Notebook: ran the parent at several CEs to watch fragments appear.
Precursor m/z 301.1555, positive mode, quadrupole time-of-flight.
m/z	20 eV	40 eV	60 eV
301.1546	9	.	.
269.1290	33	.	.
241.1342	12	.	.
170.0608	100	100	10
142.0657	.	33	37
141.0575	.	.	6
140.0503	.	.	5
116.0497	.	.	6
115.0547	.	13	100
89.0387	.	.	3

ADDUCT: [M+H]+
FORMULA: C17H20N2O3
SMILES: c12cccc(C(=O)N(C)C(C)(C)C(=O)OC)c1nc(C)cc2
